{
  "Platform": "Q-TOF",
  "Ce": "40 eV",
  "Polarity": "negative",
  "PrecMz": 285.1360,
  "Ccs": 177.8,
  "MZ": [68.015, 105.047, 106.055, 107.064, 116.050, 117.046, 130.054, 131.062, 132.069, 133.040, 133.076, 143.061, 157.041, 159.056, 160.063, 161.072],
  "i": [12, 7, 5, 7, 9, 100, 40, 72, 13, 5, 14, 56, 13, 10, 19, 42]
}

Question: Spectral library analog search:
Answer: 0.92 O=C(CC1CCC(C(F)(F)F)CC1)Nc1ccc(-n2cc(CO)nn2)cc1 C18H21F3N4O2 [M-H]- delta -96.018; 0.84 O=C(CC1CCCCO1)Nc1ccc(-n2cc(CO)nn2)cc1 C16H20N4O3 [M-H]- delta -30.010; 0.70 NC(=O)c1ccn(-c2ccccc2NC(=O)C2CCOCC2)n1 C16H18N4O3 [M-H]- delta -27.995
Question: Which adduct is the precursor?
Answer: [M-H]-
Question: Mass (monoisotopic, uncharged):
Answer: 286.1430
Question: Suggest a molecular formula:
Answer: C15H18N4O2
Question: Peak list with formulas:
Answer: 159.056 C9H7N2O-; 157.041 C9H5N2O-; 143.061 C9H7N2-; 116.050 C8H6N-; 68.015 C3H2NO-
Question: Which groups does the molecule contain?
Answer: amide; alcohol; benzene ring
Question: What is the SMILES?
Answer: CC1(C)CC1C(=O)Nc1ccc(-n2cc(CO)nn2)cc1
Question: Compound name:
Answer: (1S)-N-{4-[4-(hydroxymethyl)-1H-1,2,3-triazol-1-yl]phenyl}-2,2-dimethylcyclopropane-1-carboxamide
